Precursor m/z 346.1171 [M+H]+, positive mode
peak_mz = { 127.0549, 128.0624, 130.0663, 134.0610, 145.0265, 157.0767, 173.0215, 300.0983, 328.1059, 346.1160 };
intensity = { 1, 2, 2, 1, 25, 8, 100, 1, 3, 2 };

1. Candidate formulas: C18H14F3N3O (+2.7 ppm), C16H11N9O (+3.4 ppm), C12H25ClFN3OS2 (-3.9 ppm), C14H29Cl2NS2 (-5.9 ppm); 74 CHNOPSFCl formulas within 10 ppm
2. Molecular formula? C18H14F3N3O
3. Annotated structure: c1(NC(=O)c2cccc(C(F)(F)F)c2)c(C)n[nH]c1-c1ccccc1
4. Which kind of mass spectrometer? Bruker timsTOF Pro 2
5. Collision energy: 40 eV
6. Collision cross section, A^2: 184.1
